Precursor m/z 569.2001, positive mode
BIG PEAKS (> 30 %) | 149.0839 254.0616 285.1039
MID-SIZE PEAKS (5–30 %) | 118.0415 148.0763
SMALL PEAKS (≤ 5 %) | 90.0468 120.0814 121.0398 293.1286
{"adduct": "[2M+H]+", "formula": "C16H13FN2O2", "smiles": "CNC(=O)c1ccc(COc2cccc(F)c2C#N)cc1", "instrument": "Bruker timsTOF Pro 2", "collision_energy": "stepped 20/40/60 eV", "ccs": "225.8"}
